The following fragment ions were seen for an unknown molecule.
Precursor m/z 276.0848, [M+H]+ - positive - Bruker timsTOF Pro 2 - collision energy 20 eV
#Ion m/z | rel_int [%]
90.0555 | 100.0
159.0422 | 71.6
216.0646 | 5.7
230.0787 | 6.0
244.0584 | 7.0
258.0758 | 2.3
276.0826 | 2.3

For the [M+H]+ case the neutral comes to 276.0848 - 1.0073 = 275.0775 Da.
Of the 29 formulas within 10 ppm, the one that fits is C12H12F3NO3 (+2.2 ppm, RDBE 6).
Working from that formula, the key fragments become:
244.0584 C11H9F3NO2+, loss of methanol (CH4O)
230.0787 C11H11F3NO+, loss of formic acid (or H2O + CO) (CH2O2)
216.0646 C12H10NO3+, loss of F3H3
159.0422 C8H6F3+, loss of C4H7NO3
90.0555 C3H8NO2+, loss of C9H5F3O
Conclusion: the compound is COC(=O)CNC(=O)Cc1ccc(C(F)(F)F)cc1, formula C12H12F3NO3.
